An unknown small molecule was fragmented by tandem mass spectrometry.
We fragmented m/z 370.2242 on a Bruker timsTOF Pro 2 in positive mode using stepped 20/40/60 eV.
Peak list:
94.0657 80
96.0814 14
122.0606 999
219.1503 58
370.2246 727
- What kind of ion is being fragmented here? [M+H]+
- So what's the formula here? C20H27N5O2
- SMILES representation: c1ncc(CN(C(C)=O)C2CCCN(Cc3ccc(OC)nc3)CC2)cn1
